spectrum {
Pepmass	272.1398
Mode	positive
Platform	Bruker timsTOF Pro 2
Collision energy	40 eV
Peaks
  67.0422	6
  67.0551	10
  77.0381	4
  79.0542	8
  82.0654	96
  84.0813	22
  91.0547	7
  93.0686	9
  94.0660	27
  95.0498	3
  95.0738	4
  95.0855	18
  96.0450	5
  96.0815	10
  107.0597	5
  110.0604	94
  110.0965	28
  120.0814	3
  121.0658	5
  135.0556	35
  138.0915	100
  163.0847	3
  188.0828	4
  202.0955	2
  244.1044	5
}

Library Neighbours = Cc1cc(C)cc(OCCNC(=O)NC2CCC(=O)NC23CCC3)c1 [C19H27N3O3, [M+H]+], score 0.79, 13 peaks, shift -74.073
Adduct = [M+H-H2O]+
Candidate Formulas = C8H19N9OS (-0.8 ppm), C15H19N3O3 (+1.5 ppm), C10H20ClN7O (+4.5 ppm), C13H18F3N3O (+10.0 ppm); 19 CHNOPSFCl formulas within 10 ppm
Formula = C15H19N3O3
Fragments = 138.0915 C8H12NO+, 135.0556 C7H7N2O+, 110.0965 C7H12N+, 110.0604 C6H8NO+, 95.0855 C7H11+, 94.0660 C6H8N+, 84.0813 C5H10N+, 82.0654 C5H8N+
Diagnostic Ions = 84.0813 = tetrahydropyridinium (piperidine type)
Smiles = Cc1ccc(C(=O)NC2CCC(=O)NC23CCC3)c(=O)[nH]1
